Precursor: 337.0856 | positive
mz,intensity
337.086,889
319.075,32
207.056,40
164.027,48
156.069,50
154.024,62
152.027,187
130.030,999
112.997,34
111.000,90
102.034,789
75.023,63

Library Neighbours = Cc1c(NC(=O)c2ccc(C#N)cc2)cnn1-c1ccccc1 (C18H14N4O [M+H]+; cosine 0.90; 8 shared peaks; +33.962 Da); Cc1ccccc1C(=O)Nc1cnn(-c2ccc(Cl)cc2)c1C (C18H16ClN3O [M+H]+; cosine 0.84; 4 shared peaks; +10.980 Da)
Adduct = [M+H]+
Candidate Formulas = C18H13ClN4O (+1.6 ppm), C13H10F6N4 (-7.9 ppm), C9H16ClF3N4O4 (-8.6 ppm); 102 CHNOPSFCl formulas within 10 ppm
Formula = C18H13ClN4O
Precursor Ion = C18H14ClN4O+
Smiles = Cc1c(NC(=O)c2cccc(C#N)c2)cnn1-c1ccc(Cl)cc1
Instrument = Bruker timsTOF Pro 2
Collision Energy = stepped 20/40/60 eV
Ccs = 189.6
